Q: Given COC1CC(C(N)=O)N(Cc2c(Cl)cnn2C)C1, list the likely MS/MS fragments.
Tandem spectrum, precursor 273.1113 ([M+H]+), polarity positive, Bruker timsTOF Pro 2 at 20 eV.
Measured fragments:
-----
picco 273.1122: 0.14 = C11H18ClN4O2+;
picco 228.0903: 0.64 = C10H15ClN3O+;
picco 157.0979: 0.03 = C7H13N2O2+;
picco 129.0218: 1.00 = C5H6ClN2+;
picco 100.0760: 0.05 = C5H10NO+
-----
